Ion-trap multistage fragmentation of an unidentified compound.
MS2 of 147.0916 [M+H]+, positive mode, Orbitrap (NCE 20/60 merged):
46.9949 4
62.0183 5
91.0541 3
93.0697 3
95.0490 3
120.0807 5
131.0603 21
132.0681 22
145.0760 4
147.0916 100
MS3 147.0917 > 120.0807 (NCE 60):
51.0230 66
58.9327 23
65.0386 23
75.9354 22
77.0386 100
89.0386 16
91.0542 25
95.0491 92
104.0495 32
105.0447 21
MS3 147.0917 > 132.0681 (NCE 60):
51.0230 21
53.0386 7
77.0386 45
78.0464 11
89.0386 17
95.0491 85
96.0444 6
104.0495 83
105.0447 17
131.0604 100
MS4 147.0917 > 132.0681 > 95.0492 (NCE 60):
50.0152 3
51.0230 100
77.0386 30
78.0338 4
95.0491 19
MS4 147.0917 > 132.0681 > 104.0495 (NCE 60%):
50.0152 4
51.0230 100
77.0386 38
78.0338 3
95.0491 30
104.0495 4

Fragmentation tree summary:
C9H11N2+ -(CHN)-> C8H10N+
C9H11N2+ -(CH3)-> C8H8N2+ -(CH2N)-> C7H6N+
FORMULA: C9H10N2
NAME: 5,6-Dimethylbenzimidazole
SMILES: Cc1cc2nc[nH]c2cc1C
